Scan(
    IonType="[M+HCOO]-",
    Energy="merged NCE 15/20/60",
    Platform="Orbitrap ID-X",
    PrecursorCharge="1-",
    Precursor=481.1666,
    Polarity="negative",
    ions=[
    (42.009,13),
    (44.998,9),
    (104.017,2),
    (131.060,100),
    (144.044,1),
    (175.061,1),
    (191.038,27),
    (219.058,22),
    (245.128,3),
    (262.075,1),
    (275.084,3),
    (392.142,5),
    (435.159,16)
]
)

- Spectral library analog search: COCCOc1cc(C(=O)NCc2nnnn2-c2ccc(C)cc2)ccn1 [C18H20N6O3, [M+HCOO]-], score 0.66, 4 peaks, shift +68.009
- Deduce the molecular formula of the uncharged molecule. C22H24N6O2S
- Formula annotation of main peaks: 219.058 C9H9N5S-
- Elucidated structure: COc1ccc2c(CCNC(=O)C(C)Sc3nnnn3-c3cccc(C)c3)c[nH]c2c1
